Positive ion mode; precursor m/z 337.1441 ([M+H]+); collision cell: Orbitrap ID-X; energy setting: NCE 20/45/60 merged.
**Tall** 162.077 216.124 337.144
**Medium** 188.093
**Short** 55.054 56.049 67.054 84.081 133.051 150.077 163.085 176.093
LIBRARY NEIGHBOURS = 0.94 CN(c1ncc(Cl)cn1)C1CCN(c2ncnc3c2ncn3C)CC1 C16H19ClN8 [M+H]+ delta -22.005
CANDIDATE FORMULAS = C14H20N6O2S (-0.1 ppm), C21H20O4 (+2.0 ppm), C9H23F3N6S2 (-2.8 ppm), C13H24N2O6S (+3.9 ppm); 31 CHNOPSFCl formulas within 5 ppm
FORMULA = C14H20N6O2S
PRECURSOR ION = C14H21N6O2S+
FRAGMENTS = 216.124 C11H14N5+, 188.093 C9H10N5+, 162.077 C7H8N5+
SMILES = Cn1ncc2c(N3CCC(NS(=O)(=O)C4CC4)CC3)ncnc21
